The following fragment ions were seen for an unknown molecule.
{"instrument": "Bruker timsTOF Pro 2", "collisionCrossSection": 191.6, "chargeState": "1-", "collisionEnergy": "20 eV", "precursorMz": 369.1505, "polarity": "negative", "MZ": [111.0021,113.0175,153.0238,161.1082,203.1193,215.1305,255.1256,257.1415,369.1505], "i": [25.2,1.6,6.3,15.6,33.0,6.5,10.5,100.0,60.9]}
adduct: [M-H]-
formula: C18H22N6OS
name: 3-({6-methylimidazo[2,1-b][1,3,4]thiadiazol-2-yl}amino)-1-(4-phenylpiperazin-1-yl)propan-1-one
smiles: Cc1cn2nc(NCCC(=O)N3CCN(c4ccccc4)CC3)sc2n1
